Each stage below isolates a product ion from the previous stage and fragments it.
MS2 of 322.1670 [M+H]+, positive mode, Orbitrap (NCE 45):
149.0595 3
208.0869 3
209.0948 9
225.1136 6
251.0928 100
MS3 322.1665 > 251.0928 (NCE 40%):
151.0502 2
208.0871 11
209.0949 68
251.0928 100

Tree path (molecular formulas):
C18H20N5O+ -(C4H9N)-> C14H11N4O+
- Give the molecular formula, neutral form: C18H19N5O
- Best-matching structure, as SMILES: O=C(NCc1ccc(-n2cnc3ccccc32)nc1)NC1CCC1
